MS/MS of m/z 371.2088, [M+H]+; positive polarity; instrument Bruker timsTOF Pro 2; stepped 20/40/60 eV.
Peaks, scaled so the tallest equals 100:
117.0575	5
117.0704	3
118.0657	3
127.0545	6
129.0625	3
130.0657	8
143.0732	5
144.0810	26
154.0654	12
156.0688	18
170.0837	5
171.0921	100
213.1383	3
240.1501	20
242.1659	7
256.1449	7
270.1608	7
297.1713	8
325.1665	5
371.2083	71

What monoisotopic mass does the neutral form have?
370.2005
PRECURSOR_FORMULA:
C20H27N4O3+
Which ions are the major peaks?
240.1501 C15H18N3+, 171.0921 C11H11N2+, 156.0688 C10H8N2+
m/z 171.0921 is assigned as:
C11H11N2+
m/z 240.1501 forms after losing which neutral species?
C5H9NO3
Elemental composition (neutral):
C20H26N4O3
Rings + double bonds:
10
Which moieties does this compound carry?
ester; amide; primary amine; benzene ring; pyrazole
Which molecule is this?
ethyl 2-amino-3-{7,7-dimethyl-1-phenyl-1H,4H,5H,6H,7H,8H-pyrazolo[4,3-c]azepin-5-yl}-3-oxopropanoate
2D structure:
C(=O)(C(N)C(=O)OCC)N1Cc2cnn(-c3ccccc3)c2CC(C)(C)C1
